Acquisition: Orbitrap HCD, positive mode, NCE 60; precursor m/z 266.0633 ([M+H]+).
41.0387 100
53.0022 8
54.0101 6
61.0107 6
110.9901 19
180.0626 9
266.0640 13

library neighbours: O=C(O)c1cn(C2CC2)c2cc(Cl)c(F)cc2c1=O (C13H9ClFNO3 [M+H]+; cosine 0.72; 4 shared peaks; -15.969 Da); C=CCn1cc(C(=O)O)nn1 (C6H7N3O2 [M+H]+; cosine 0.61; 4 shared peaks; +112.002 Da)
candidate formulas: C8H7N7O4 (+0.3 ppm), C10H10F3NO4 (-0.6 ppm), C6H9F2N7OS (+1.1 ppm), C8H15N3O3S2 (+2.0 ppm), C13H9F2NO3 (+3.7 ppm); 15 CHNOPSFCl formulas within 5 ppm
formula: C13H9F2NO3
smiles: O=C(O)c1cn(C2CC2)c2cc(F)c(F)cc2c1=O
